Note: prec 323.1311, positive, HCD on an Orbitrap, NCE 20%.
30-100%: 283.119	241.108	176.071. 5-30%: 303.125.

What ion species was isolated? [M+H]+. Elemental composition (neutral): C15H16F2N4O2. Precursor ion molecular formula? C15H17F2N4O2+. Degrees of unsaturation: 9. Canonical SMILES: CC(=O)Nc1cc(C(=O)Nc2cnn(C)c2C(F)F)ccc1C.
